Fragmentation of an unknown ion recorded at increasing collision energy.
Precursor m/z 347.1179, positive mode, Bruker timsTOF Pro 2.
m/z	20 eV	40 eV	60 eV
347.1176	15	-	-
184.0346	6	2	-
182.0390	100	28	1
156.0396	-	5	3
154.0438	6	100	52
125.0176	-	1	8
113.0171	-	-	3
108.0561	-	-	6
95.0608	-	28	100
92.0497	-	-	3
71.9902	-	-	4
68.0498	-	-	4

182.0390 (C7H8N3OS+) rules the low-energy spectrum, and 95.0608 (C5H7N2+) rules the high-energy one.
Q: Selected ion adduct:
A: [M+H]+
Q: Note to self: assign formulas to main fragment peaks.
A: 182.0390 C7H8N3OS+, 154.0438 C6H8N3S+, 95.0608 C5H7N2+
Q: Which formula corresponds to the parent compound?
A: C16H18N4O3S
Q: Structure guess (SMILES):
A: Cc1cc(N)nc(SCC(=O)Nc2ccc3c(c2)OCCCO3)n1
Q: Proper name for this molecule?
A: 2-[(4-amino-6-methylpyrimidin-2-yl)sulfanyl]-N-(3,4-dihydro-2H-1,5-benzodioxepin-7-yl)acetamide
